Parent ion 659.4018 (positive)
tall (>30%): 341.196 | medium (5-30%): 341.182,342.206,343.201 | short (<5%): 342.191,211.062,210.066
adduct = [2M+Na]+
formula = C17H26N4O2
fragments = 341.196 C17H26N4NaO2+
rdbe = 7
smiles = COC(CNC(=O)NCc1cn2c(C)cccc2n1)C(C)(C)C
instrument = Bruker timsTOF Pro 2
collision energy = 40 eV
ccs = 263.0
